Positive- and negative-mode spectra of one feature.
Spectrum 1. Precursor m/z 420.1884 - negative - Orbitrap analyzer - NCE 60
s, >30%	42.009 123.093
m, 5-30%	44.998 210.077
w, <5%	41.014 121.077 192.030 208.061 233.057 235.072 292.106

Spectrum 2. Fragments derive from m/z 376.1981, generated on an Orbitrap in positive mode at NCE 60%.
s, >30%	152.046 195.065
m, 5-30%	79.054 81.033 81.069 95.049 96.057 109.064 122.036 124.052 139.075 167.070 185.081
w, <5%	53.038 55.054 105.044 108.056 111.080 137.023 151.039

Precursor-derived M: 375.1902 from 420.1884 as [M+HCOO]-, 375.1908 from 376.1981 as [M+H]+.
{"formula": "C18H25N5O4", "fragments": "from the [M+HCOO]- precursor, 210.077 C10H12NO4-", "smiles": "c1(C(=O)NCc2nnnn2C2CCCCC2)cc(OC)c(OC)c(OC)c1"}
